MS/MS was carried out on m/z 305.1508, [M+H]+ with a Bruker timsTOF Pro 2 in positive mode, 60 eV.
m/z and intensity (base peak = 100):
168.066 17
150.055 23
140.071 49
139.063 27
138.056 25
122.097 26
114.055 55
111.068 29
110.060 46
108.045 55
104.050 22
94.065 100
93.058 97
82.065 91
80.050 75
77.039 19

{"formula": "C16H20N2O4", "smiles": "O=C(Nc1ccccc1O)C1CCN(C2CCOC2=O)CC1"}
